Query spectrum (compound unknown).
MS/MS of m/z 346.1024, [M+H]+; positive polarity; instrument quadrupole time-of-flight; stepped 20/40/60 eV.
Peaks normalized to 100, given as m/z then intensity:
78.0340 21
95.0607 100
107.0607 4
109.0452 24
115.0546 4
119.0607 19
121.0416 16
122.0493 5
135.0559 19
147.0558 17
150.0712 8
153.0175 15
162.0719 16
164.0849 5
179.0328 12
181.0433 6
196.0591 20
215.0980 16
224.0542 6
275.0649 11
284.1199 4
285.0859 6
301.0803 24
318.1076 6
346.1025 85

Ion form [M+H]+; neutral M computed as 346.1024 - 1.0073 = 345.0951.
formula_candidates=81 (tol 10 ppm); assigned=C17H16FN3O2S; error=+1.2 ppm; rdbe=11
Fragment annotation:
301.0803 C16H14FN2OS+, loss of formamide (or NH3 + CO) (CH3NO)
196.0591 C10H11FNS+, loss of C7H6N2O2
147.0558 C8H7N2O+, loss of C9H10FNOS
119.0607 C7H7N2+, loss of C10H10FNO2S
109.0452 C7H6F+, loss of C10H11N3O2S; fluorobenzyl
95.0607 C5H7N2+, loss of C12H10FNO2S
78.0340 C5H4N+, loss of C12H13FN2O2S
Proposed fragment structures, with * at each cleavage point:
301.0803 *C(Cc1ccccc1F)SCC(*)C(=O)Nc1ccccn1
147.0558 *CC(*)C(=O)Nc1ccccn1
109.0452 *Cc1ccccc1F
95.0607 *Nc1ccccn1
Formula C17H16FN3O2S - structure O=C(Nc1ccccn1)C1CSC(Cc2ccccc2F)C(=O)N1.
